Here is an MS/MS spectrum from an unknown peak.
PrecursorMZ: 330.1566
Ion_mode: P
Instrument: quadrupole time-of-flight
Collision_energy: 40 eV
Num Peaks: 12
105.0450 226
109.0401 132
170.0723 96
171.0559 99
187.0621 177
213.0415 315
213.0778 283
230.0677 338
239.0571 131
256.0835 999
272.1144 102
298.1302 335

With [M+H]+ as the ion type, we get M = 330.1566 - 1.0073 = 329.1493.
Of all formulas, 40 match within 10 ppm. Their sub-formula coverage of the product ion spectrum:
C16H19N5O3 +1.6 ppm, 96%
C14H24N3O4P -3.4 ppm, 97%
C15H24ClN3O3 -3.9 ppm, 93%
Parsimony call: C16H19N5O3 (+1.6 ppm, RDBE 10) beats C14H24N3O4P, which covers the fragments equally but needs more heteroatom kinds.
Top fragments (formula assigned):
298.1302 C15H16N5O2+, loss of methanol (CH4O)
272.1144 C13H14N5O2+, loss of C3H6O
256.0835 C12H10N5O2+, loss of C4H10O
239.0571 C12H7N4O2+, loss of C4H13NO
230.0677 C10H8N5O2+, loss of C6H12O
213.0778 C11H9N4O+, loss of C5H11NO2
213.0415 C10H5N4O2+, loss of C6H15NO
187.0621 C9H7N4O+, loss of C7H13NO2
Structural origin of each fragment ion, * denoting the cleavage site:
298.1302 *CCn1c(-c2ccccn2)nc2c1c(=O)[nH]c(=O)n2CCC
272.1144 *n1c(-c2ccccn2)nc2c1c(=O)[nH]c(=O)n2CCC
230.0677 *n1c(-c2ccccn2)nc2c1c(=O)[nH]c(=O)n2*
The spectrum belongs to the C16H19N5O3 compound CCCn1c(=O)[nH]c(=O)c2c1nc(-c1ccccn1)n2CCOC.
